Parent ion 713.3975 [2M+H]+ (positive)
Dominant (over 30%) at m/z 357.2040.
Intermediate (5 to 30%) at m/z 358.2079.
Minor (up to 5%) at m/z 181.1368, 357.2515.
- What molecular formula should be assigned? C18H24N6O2
- Give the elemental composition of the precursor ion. C36H49N12O4+
- Which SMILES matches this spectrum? CN1CCC(N2CCC(NC(=O)c3ccnc4c3ncn4C)CC2)C1=O
- Common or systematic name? 3-methyl-N-[1-(1-methyl-2-oxopyrrolidin-3-yl)piperidin-4-yl]-3H-imidazo[4,5-b]pyridine-7-carboxamide
- Instrument: Bruker timsTOF Pro 2
- Energy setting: 40 eV
